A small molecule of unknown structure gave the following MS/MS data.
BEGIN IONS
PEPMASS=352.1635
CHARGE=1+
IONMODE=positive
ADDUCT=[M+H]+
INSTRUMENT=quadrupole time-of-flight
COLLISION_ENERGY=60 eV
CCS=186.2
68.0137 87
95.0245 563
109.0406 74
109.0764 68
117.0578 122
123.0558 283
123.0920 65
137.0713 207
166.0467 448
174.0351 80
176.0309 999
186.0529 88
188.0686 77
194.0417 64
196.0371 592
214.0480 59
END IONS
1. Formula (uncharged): C18H20F3N3O
2. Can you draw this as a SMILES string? CCn1cc(C(=O)N2CCc3c2cccc3C(F)(F)F)c(C(C)C)n1
